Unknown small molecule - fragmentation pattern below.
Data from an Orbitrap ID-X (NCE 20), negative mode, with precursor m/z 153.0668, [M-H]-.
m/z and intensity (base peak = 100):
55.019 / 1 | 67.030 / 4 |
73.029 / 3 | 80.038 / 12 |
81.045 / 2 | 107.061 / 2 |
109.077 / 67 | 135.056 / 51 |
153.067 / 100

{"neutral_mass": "154.0742", "precursor_ion": "C7H9N2O2-", "fragments": "135.056 C7H7N2O-; 109.077 C6H9N2-; 80.038 C4H4N2-", "neutral_losses": "H2O (water) to 135.056; CO2 (carbon dioxide) to 109.077", "formula": "C7H10N2O2", "rdbe": "4", "class": "Azoles", "groups": "carboxylic acid; imidazole", "smiles": "CC(Cc1cnc[nH]1)C(=O)O"}
